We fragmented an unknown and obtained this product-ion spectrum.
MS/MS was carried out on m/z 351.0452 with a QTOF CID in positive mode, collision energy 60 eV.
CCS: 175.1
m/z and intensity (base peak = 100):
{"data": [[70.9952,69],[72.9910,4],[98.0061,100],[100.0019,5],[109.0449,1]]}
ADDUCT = [M+H]+
FORMULA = C13H13F3N2O2S2
SMILES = Cc1ccc(S(=O)(=O)N(C)Cc2cscn2)cc1C(F)(F)F
